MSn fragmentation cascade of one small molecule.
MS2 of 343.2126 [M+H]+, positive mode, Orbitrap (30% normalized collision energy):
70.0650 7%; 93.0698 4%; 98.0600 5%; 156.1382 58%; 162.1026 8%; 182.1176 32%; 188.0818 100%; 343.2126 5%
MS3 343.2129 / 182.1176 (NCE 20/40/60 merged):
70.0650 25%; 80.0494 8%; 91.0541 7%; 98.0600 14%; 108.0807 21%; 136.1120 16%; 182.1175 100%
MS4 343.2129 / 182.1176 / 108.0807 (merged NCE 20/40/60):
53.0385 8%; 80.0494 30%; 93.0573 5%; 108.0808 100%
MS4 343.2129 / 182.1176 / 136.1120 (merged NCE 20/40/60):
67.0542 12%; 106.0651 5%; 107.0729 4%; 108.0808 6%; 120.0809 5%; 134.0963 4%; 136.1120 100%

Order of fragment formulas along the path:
C19H27N4O2+, minus C9H11N3 gives C10H16NO2+, minus C3H6O2 gives C7H10N+
C19H27N4O2+, minus C9H11N3 gives C10H16NO2+, minus CH2O2 gives C9H14N+
From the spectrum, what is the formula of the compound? C19H26N4O2
Any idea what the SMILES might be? C1CC(C2CCCN2C(=O)Nc2ccc3cnn(CC)c3c2)CCO1
